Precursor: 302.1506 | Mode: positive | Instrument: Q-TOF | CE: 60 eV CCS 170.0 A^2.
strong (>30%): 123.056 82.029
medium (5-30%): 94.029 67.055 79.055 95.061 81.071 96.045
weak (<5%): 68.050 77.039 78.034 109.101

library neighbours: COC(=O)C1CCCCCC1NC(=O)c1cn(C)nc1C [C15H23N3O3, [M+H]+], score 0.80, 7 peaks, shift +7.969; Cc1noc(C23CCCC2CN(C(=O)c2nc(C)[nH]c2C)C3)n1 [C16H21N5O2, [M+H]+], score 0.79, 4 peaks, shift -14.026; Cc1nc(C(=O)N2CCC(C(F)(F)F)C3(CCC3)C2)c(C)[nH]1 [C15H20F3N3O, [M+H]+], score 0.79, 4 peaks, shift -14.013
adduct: [M+H]+
candidate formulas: C16H19N3O3 (+2.3 ppm), C8H23N5O5S (+4.4 ppm), C10H21F2N3O5 (-5.3 ppm), C10H24ClN3O5 (+9.5 ppm); 30 CHNOPSFCl formulas within 10 ppm
formula: C16H19N3O3
precursor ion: C16H20N3O3+
fragments: 123.056 C6H7N2O+; 94.029 C5H4NO+; 82.029 C4H4NO+
groups: amide, pyridine
smiles: O=C(Cn1c(=O)oc2cccnc21)NCCC1=CCCCC1
